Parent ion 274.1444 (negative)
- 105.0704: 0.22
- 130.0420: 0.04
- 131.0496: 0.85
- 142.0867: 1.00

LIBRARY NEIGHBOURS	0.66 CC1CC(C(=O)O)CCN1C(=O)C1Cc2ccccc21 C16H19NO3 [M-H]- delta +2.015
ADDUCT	[M-H]-
CANDIDATE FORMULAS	C16H21NO3 (-1.7 ppm), C10H22N5O2P (+2.1 ppm), C9H18FN7O2 (+3.9 ppm), C9H21N7OS (-4.2 ppm); 7 CHNOPSFCl formulas within 5 ppm
FORMULA	C16H21NO3
FRAGMENTS	142.0867 C7H12NO2-, 131.0496 C9H7O-, 130.0420 C9H6O-, 105.0704 C8H9-
GROUPS	carboxylic acid, amide, benzene ring, piperidine
SMILES	c1ccc(CC(=O)N2CCC(CC(=O)O)CC2)c(C)c1
INSTRUMENT	Orbitrap ID-X
COLLISION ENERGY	NCE 60%
